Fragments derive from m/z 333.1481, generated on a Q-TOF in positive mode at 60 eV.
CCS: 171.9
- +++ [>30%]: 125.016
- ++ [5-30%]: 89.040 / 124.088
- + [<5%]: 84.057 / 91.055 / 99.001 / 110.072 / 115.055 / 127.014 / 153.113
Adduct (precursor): [M+H]+
What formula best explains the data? C17H21ClN4O
So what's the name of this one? 2-(2-chlorophenyl)-2-methyl-1-[3-(4-methyl-4H-1,2,4-triazol-3-yl)pyrrolidin-1-yl]propan-1-one
Give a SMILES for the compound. Cn1cnnc1C1CCN(C(=O)C(C)(C)c2ccccc2Cl)C1
